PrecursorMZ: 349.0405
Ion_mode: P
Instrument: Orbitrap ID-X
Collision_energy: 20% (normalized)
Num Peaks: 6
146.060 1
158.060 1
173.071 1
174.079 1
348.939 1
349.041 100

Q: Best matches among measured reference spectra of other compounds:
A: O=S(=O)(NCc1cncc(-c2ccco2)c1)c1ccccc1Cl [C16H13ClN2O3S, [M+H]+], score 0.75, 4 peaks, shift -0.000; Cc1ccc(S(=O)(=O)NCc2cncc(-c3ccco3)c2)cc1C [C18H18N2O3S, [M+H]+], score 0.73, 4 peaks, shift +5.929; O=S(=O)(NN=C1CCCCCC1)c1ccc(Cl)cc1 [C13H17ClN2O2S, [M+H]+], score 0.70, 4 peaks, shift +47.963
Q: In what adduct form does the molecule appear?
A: [M+H]+
Q: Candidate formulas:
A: C7H14F5N2O4PS (+0.1 ppm), C16H13ClN2O3S (-0.9 ppm), C24H9ClO (-2.8 ppm); 69 CHNOPSFCl formulas within 5 ppm
Q: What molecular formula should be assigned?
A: C16H13ClN2O3S
Q: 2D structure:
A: O=S(=O)(NCc1ccc(-c2ccoc2)nc1)c1ccccc1Cl
